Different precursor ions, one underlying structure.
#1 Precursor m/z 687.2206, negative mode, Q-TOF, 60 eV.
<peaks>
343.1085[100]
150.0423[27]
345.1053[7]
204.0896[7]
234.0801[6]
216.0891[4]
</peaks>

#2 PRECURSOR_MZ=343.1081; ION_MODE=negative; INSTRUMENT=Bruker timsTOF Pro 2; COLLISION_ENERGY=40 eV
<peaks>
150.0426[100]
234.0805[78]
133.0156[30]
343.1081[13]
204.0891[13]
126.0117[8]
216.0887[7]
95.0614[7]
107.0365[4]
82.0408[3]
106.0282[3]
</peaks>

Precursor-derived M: 344.1139 from 687.2206 as [2M-H]-; 344.1154 from 343.1081 as [M-H]-.
FORMULA: C16H17ClN6O
FRAGMENTS: from the [2M-H]- precursor, 343.1085 C16H16ClN6O-, 216.0891 C10H10N5O-, 204.0896 C9H10N5O-, 150.0423 C5H4N5O-
SMILES: O=c1nc(NC2CCN(c3ccc(Cl)cc3)CC2)[nH]c2[nH]ncc12
